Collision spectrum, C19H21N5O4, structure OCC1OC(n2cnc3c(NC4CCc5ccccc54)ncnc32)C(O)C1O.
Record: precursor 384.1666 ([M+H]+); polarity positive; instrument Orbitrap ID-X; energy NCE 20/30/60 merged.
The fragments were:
m/z	I	label
117.0700	0.20	C9H9+
136.0619	1.00	C5H6N5+
161.0839	0.19
188.0948	0.13
252.1248	0.30	C14H14N5+
268.1044	0.08	C10H14N5O4+
384.1669	0.11	C19H22N5O4+
